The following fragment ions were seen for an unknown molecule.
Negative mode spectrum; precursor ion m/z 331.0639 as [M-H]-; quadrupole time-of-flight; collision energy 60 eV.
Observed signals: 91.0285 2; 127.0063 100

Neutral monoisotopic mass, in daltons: 332.0710
Annotated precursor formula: C12H16ClN4O3S-
Product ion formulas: 127.0063 C5H4ClN2-
Composition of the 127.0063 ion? C5H4ClN2-
Neutral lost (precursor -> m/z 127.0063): C7H12N2O3S
Which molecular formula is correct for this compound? C12H17ClN4O3S
Ring/double-bond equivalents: 6
Anyone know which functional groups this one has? lactam, sulfonamide, pyridine, aryl chloride
Predicted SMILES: CC(C)N1CCC(NS(=O)(=O)c2cc(Cl)cnc2N)C1=O
